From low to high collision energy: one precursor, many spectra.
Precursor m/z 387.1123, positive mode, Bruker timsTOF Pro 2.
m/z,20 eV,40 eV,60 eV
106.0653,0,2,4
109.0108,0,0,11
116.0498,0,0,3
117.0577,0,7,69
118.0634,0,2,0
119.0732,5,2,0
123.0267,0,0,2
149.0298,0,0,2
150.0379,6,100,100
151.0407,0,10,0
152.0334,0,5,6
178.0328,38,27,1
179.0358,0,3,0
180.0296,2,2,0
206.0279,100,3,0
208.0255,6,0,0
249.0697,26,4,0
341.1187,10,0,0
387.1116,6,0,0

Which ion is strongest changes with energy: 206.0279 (C10H8NO2S+) at the low end, 150.0379 (C8H8NS+) at the high end.
1. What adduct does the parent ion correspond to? [M+H]+
2. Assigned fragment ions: 249.0697 C12H13N2O2S+, 206.0279 C10H8NO2S+, 178.0328 C9H8NOS+, 150.0379 C8H8NS+, 117.0577 C8H7N+, 109.0108 C6H5S+
3. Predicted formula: C18H18N4O4S
4. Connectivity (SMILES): O=C(CN1C(=O)CSc2ccccc21)NCCNc1ccccc1[N+](=O)[O-]
5. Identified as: N-{2-[(2-nitrophenyl)amino]ethyl}-2-(3-oxo-3,4-dihydro-2H-1,4-benzothiazin-4-yl)acetamide
